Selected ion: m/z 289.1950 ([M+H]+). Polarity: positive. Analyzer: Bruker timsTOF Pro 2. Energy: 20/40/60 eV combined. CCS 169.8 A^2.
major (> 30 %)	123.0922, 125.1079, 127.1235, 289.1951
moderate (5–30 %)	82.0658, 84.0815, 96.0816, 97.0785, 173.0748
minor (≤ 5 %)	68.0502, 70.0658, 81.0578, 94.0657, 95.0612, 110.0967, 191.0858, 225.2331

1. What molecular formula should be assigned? C14H28N2O2S
2. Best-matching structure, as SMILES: C(CC)C(CCC)S(=O)(=O)N1CCN2CCCC2C1
